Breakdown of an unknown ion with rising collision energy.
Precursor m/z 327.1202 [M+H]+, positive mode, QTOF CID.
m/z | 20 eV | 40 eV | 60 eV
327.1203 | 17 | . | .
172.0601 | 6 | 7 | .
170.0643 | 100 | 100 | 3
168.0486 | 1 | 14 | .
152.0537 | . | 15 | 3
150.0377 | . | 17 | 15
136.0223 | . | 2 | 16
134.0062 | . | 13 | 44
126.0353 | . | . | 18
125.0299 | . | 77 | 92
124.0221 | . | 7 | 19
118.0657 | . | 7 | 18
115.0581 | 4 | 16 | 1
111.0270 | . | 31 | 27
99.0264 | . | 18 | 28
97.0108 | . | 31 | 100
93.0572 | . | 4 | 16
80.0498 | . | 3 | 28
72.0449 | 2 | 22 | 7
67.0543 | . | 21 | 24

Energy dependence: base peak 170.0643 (C8H12NOS+) at low CE -> 97.0108 (C5H5S+) at high CE.
FRAGMENTS: 170.0643 C8H12NOS+; 168.0486 C8H10NOS+; 152.0537 C8H10NS+; 150.0377 C8H8NS+; 136.0223 C7H6NS+; 134.0062 C7H4NS+; 125.0299 C6H7NS+; 124.0221 C6H6NS+
FORMULA: C15H22N2O2S2
SMILES: CSC1CCC(NC(=O)N2CCOC(c3cccs3)C2)C1
